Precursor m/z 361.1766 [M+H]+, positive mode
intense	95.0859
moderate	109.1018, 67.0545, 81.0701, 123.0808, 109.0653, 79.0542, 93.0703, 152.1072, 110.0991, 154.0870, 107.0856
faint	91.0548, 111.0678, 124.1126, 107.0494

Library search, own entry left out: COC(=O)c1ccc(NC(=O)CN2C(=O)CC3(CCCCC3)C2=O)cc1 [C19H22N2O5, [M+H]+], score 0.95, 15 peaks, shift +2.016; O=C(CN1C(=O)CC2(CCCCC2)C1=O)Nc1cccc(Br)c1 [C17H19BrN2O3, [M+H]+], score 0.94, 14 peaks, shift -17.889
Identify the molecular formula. C19H24N2O5
Q: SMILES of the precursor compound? COc1cc(NC(=O)CN2C(=O)CC3(CCCCC3)C2=O)cc(OC)c1
Instrument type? Bruker timsTOF Pro 2
CE: 60 eV
Collision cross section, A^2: 190.9
